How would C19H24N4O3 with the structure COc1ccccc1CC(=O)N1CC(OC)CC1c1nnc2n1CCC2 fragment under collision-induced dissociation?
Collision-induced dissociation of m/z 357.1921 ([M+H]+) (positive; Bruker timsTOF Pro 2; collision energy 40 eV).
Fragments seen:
- (68.0500, 3)
- (82.0404, 2)
- (91.0546, 6)
- (100.0761, 35)
- (110.0717, 100)
- (121.0655, 18)
- (160.0880, 3)
- (209.1407, 6)
CCS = 183.2
